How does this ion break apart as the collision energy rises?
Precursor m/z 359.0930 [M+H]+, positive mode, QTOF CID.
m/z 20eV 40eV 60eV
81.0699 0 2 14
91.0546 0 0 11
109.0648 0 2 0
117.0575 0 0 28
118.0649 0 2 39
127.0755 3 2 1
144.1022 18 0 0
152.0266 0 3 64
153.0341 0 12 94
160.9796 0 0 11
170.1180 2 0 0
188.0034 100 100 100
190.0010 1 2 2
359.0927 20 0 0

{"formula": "C16H20Cl2N2O3", "smiles": "CC(Nc1ccc(Cl)cc1Cl)C(=O)NC1CCC(C(=O)O)CC1"}
